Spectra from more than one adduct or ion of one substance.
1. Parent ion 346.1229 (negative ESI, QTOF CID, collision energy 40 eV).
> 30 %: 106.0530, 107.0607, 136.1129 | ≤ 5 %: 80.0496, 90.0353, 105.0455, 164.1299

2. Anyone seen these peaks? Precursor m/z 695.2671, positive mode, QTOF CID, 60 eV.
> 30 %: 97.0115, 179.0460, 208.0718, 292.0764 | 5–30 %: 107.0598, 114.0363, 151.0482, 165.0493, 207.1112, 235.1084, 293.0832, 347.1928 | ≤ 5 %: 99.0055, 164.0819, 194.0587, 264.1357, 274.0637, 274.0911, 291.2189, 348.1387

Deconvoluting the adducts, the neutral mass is 347.1302 from 346.1229 as [M-H]-; 347.1299 from 695.2671 as [2M+H]+.
Molecular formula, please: C17H21N3O3S. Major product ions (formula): from the [2M+H]+ precursor, 235.1084 C12H15N2O3+; 208.0718 C9H10N3O3+; 179.0460 C8H7N2O3+; 107.0598 C6H7N2+; 97.0115 C5H5S+. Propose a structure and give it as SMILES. CC(C)(C)n1cc(C2C(C(=O)O)CC(=O)N2Cc2ccsc2)cn1. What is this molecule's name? 2-(1-tert-butyl-1H-pyrazol-4-yl)-5-oxo-1-[(thiophen-3-yl)methyl]pyrrolidine-3-carboxylic acid.
